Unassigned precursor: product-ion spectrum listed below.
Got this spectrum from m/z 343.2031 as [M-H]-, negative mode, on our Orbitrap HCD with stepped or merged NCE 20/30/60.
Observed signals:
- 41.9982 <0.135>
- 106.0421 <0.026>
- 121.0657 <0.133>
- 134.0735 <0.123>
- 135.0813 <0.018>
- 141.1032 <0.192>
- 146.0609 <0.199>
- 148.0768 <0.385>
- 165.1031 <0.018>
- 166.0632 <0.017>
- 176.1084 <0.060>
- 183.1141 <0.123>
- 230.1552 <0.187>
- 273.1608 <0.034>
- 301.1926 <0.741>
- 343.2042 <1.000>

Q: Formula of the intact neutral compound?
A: C20H28N2O3
Q: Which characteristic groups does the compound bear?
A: amide, benzene ring
Q: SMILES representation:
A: CCc1cccc2c1OCCC2NC(=O)C1(NC(C)=O)CCCCC1
